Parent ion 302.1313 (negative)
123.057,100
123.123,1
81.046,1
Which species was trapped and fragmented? [M-H]-
Formula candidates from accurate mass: C8H20ClF2N7O (-0.1 ppm), C16H18FN3O2 (+0.9 ppm), C13H19F2N3O3 (-2.9 ppm), C14H23FNO3P (-4.6 ppm), C11H18F5N3O (+5.2 ppm); 28 CHNOPSFCl formulas within 10 ppm
State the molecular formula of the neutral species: C16H18FN3O2
Give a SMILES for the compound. Cc1ccc(F)cc1NC(=O)CCn1cnc(C)c(C)c1=O
Instrument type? Bruker timsTOF Pro 2
Energy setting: 40 eV
Collision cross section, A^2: 174.1
